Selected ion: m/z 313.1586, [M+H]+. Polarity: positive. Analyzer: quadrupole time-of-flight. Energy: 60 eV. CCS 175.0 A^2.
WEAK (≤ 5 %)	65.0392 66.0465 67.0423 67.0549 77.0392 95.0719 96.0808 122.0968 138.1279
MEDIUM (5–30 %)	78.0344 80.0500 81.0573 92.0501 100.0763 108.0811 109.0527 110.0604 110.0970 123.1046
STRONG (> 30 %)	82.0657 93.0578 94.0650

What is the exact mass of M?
312.1508
Which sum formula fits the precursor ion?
C15H25N2O3S+
Key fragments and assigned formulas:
93.0578 C6H7N+; 92.0501 C6H6N+; 82.0657 C5H8N+; 80.0500 C5H6N+; 78.0344 C5H4N+
Deduce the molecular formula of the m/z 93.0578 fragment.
C6H7N+
Which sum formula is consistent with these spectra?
C15H24N2O3S
Propose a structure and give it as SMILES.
Cc1ccc(S(=O)(=O)N2CCC(C(C)(C)C)C(O)C2)cn1
